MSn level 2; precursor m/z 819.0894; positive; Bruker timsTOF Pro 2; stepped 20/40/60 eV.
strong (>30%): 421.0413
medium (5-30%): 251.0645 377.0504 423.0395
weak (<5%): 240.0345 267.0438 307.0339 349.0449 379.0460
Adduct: [2M+Na]+
Formula: C18H14N4O3S2
